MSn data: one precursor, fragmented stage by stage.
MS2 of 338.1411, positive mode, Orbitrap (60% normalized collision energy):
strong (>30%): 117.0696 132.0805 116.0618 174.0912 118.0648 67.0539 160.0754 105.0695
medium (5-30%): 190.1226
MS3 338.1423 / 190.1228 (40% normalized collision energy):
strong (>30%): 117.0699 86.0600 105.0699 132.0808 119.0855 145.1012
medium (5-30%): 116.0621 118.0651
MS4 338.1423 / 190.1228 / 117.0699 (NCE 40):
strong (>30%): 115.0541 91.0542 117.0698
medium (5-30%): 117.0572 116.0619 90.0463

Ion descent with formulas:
C17H24NO4S+, minus C5H8O3S gives C12H16NO+, minus C3H7NO gives C9H9+
1. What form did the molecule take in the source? [M+H]+
2. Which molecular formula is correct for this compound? C17H23NO4S
3. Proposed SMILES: CC(C(=O)N1CCc2ccccc2C1)S(=O)(=O)C1CCOCC1
